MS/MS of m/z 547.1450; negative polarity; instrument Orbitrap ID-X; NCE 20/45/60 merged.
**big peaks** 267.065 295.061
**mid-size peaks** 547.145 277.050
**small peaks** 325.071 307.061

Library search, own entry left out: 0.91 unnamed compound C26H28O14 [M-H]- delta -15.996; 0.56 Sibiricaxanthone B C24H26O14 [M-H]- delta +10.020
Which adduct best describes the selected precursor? [M-H]-
MONOISOTOPIC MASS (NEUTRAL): 548.1530
What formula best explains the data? C26H28O13
Determine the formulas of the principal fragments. 325.071 C18H13O6-; 307.061 C18H11O5-; 295.061 C17H11O5-; 277.050 C17H9O4-; 267.065 C16H11O4-
What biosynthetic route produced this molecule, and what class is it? Shikimates and Phenylpropanoids > Isoflavonoids
What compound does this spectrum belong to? Puerarin 6''-O-xyloside
Structure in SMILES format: O=c1c(-c2ccc(O)cc2)coc2c(C3OC(COC4OCC(O)C(O)C4O)C(O)C(O)C3O)c(O)ccc12
Producer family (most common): Fabaceae
